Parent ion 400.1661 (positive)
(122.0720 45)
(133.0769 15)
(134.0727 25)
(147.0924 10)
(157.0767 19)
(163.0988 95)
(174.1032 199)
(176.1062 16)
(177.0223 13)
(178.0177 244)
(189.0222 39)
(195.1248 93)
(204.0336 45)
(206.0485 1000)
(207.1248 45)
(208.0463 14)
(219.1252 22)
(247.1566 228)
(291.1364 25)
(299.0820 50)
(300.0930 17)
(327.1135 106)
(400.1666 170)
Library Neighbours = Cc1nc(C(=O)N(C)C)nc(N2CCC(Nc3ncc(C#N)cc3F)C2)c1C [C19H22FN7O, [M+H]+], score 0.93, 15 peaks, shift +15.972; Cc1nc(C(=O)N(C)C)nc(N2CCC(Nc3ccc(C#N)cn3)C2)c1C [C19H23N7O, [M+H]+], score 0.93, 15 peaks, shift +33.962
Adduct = [M+H]+
Neutral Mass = 399.1574
Candidate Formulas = C16H31ClNO6P (+2.7 ppm), C19H22ClN7O (+3.5 ppm), C19H19F2N7O (-7.7 ppm); 112 CHNOPSFCl formulas within 10 ppm
Formula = C19H22ClN7O
Smiles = Cc1nc(C(=O)N(C)C)nc(N2CCC(Nc3ncc(C#N)cc3Cl)C2)c1C
Instrument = Bruker timsTOF Pro 2
Collision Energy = 40 eV
Ccs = 202.3
